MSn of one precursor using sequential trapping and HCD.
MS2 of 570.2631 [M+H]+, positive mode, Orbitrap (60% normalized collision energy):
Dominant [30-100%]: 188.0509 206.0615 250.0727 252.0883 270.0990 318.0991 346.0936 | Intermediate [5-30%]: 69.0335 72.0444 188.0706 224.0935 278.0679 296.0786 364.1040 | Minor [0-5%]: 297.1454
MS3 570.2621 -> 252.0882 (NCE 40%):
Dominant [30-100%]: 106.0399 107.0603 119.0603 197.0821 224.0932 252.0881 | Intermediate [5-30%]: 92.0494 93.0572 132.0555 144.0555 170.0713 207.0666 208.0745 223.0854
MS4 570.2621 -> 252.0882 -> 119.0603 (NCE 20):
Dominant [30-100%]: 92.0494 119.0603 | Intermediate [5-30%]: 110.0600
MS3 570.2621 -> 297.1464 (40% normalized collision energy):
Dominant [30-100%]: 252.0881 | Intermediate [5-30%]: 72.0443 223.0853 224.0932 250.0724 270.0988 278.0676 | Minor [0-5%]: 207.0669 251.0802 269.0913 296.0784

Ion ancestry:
C31H33FN7O3+ -(C16H16FNO2)-> C15H17N6O+
{"formula": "C31H32FN7O3", "smiles": "CN(C)C(=O)c1cc2cnc(Nc3ccc(NC(=O)C4(C(=O)Nc5ccc(F)cc5)CC4)cc3)nc2n1C1CCCC1", "name": "CDK9-IN-8"}
